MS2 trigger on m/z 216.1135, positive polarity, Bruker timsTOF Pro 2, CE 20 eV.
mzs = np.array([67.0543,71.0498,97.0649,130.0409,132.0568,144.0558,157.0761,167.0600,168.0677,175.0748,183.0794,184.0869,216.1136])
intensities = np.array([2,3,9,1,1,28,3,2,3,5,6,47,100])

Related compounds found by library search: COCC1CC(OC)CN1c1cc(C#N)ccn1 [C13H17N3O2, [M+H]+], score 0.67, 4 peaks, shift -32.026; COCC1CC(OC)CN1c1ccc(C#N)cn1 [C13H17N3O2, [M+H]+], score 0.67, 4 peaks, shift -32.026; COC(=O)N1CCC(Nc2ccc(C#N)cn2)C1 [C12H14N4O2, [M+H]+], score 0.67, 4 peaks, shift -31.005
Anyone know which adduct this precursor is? [M+H-CH3OH]+
Elemental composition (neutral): C13H17N3O2
Major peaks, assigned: 184.0869 C11H10N3+; 183.0794 C11H9N3+; 175.0748 C9H9N3O+; 144.0558 C8H6N3+; 97.0649 C6H9O+
Structure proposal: COCC1CC(OC)CN1c1ncccc1C#N
